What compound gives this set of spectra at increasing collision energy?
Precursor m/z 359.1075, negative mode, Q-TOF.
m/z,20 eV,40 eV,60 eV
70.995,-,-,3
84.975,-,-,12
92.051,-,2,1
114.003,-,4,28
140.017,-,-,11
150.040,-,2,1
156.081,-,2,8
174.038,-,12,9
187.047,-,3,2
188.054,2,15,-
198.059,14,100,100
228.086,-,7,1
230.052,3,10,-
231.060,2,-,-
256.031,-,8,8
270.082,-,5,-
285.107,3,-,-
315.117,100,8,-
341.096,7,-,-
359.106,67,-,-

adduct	[M-H]-
fragments	315.117 C17H19N2O2S-; 174.038 C10H8NS-; 114.003 C4H4NOS-
formula	C18H20N2O4S
smiles	Cc1ccc(-c2nc(C(=O)N(CC(=O)O)C3CCOCC3)cs2)cc1
name	2-{1-[2-(4-methylphenyl)-1,3-thiazol-4-yl]-N-(oxan-4-yl)formamido}acetic acid
